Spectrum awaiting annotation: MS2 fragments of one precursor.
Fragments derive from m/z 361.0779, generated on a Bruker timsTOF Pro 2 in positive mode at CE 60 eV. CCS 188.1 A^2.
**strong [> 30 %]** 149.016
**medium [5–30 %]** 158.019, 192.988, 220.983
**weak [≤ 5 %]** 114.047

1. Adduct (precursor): [M+H]+
2. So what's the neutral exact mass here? 360.0699
3. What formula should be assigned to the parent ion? C18H18ClN2O2S+
4. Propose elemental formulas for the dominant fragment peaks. 220.983 C11H6ClOS+, 192.988 C10H6ClS+, 158.019 C10H6S+
5. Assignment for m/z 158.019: C10H6S+
6. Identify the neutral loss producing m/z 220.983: C7H12N2O
7. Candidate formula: C18H17ClN2O2S
8. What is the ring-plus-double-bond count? 11
9. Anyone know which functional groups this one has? amide, lactam, benzene ring, piperidine, thiophene, aryl chloride
10. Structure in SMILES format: O=C1CC2CCN(C(=O)c3csc(-c4ccc(Cl)cc4)c3)CC2N1
